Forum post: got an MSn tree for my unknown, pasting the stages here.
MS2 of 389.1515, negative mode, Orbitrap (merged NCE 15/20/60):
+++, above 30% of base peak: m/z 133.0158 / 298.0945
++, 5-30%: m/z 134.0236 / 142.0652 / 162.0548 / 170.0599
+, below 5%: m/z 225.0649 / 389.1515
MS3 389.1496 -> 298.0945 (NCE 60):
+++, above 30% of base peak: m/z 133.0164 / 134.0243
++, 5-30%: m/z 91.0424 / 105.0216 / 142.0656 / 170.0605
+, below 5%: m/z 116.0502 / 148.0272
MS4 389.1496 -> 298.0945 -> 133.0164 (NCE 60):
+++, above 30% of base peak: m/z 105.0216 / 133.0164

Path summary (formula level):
C23H21N2O4- -(C7H7)-> C16H14N2O4-
ADDUCT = [M-H]-
FORMULA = C23H22N2O4
SMILES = CCOc1cc(C=NNc2ccccc2C(=O)O)ccc1OCc1ccccc1
